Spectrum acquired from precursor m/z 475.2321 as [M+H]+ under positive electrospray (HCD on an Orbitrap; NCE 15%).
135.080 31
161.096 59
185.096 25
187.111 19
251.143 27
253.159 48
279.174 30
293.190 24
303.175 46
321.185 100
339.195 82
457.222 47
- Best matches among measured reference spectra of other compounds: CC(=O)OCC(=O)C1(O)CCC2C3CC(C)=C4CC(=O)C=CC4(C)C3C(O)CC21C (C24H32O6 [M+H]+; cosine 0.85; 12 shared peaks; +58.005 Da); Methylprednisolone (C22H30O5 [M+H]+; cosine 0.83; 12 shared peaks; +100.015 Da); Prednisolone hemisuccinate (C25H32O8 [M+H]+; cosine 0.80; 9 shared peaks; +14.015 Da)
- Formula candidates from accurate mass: C27H33ClF2N2O (-0.3 ppm), C14H35ClN10O4S (-0.8 ppm), C16H31F4N8O2P (+1.0 ppm), C26H34O8 (-1.1 ppm); 98 CHNOPSFCl formulas within 5 ppm
- From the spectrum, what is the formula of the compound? C26H34O8
- Assign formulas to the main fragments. 339.195 C22H27O3+, 321.185 C22H25O2+, 161.096 C11H13O+
- Assigned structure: CC1CC2C(C(O)CC3(C)C2CCC3(O)C(=O)COC(=O)CCC(=O)O)C2(C)C=CC(=O)C=C12
- Structure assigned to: Methylprednisolone hemisuccinate
